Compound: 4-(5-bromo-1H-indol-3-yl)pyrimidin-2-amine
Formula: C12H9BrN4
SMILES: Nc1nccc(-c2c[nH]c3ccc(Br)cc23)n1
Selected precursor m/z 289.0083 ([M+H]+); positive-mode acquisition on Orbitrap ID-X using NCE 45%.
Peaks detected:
strong (>30%): 210.090 [C12H10N4+]
medium (5-30%): 209.082 [C12H9N4+] 169.076 289.009 [C12H10BrN4+]
